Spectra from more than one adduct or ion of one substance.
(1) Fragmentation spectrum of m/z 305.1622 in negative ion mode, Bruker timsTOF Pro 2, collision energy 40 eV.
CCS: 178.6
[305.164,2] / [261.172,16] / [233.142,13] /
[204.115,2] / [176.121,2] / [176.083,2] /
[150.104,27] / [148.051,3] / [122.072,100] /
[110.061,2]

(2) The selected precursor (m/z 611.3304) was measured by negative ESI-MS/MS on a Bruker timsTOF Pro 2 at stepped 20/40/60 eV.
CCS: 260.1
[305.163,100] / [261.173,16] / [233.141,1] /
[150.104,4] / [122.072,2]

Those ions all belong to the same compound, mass 306.1695 from 305.1622 as [M-H]-, 306.1688 from 611.3304 as [2M-H]-.
Chemical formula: C15H22N4O3. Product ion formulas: from the [2M-H]- precursor, 305.163 C15H21N4O3-; 261.173 C14H21N4O-; 150.104 C8H12N3-. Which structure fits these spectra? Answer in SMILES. CCn1nc(NC(=O)C2CCC(C(=O)O)NC2)cc1C1CC1.
